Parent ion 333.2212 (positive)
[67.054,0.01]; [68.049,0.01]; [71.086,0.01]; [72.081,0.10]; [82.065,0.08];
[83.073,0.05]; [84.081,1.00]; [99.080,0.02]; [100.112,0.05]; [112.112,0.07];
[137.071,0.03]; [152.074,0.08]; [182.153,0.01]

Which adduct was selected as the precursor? [M+H]+
Which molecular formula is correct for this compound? C16H32N2O3S
Are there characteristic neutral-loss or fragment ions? 84.081 = tetrahydropyridinium (piperidine type)
Contained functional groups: amide, sulfone, secondary amine, piperidine
Molecular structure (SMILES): CC(C)(C)CC(=O)N1CCC(NCC(C)(C)S(C)(=O)=O)CC1
Instrument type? Bruker timsTOF Pro 2
Collision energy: 60 eV
Collision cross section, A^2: 180.5
